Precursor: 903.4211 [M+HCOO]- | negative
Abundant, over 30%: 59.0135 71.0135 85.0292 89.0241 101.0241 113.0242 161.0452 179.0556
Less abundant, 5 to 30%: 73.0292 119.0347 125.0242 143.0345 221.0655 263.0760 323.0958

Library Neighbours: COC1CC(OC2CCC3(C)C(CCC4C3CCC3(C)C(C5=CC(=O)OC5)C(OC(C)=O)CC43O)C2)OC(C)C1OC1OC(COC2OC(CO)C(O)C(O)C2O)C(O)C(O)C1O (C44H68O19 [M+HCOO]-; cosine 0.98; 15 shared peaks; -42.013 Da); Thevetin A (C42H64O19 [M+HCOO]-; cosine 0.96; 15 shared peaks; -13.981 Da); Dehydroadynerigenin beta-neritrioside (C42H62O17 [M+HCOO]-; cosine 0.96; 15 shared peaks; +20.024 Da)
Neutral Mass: 858.4249
Formula: C42H66O18
Class: Lipids and lipid-like molecules > Steroids and steroid derivatives > Steroid lactones
Smiles: COC1C(O)C(OC2CCC3(C)C(CCC4C3CCC3(C)C(C5=CC(=O)OC5)CCC43O)C2)OC(C)C1OC1OC(COC2OC(CO)C(O)C(O)C2O)C(O)C(O)C1O
Name: Thevetin B
Main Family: Apocynaceae
Instrument: Orbitrap ID-X
Collision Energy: NCE 15/20/30/60 merged
